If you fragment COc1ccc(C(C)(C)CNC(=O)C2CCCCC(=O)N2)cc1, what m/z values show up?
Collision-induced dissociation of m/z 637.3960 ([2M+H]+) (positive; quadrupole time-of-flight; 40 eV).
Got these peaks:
{"peaks": [[319.202, 100, "C18H27N2O3+"], [211.145, 9, "C11H19N2O2+"], [180.140, 3, "C11H18NO+"], [163.113, 11, "C11H15O+"], [157.098, 5, "C7H13N2O2+"], [112.076, 2, "C6H10NO+"]]}
CCS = 253.9
